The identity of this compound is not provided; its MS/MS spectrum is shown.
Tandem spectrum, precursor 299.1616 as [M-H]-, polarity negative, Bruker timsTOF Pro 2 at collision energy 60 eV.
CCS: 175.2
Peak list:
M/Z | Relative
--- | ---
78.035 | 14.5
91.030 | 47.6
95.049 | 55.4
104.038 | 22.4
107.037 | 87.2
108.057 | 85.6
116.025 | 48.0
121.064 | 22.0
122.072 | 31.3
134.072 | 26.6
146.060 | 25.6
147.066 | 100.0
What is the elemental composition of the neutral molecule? C15H20N6O. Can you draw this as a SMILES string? c1(C)n[nH]c(C2CC(OC)CN2Cc2cc(C#N)n(C)c2)n1.
